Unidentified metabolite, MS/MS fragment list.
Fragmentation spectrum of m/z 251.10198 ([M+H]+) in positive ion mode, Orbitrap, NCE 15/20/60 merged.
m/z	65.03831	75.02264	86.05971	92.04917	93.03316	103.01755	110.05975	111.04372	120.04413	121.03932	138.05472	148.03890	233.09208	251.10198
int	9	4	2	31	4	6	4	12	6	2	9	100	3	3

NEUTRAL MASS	250.0954
PRECURSOR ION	C12H15N2O4+
FRAGMENTS	233.09208 C12H13N2O3+; 148.03890 C8H6NO2+; 120.04413 C7H6NO+; 103.01755 C7H3O+; 92.04917 C6H6N+; 75.02264 C6H3+
NEUTRAL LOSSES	H2O (water) to 233.09208
FORMULA	C12H14N2O4
RDBE	7
GROUPS	carboxylic acid, amide, benzene ring
SMILES	NC(=O)c1cccc(C(=O)NCCCC(=O)O)c1
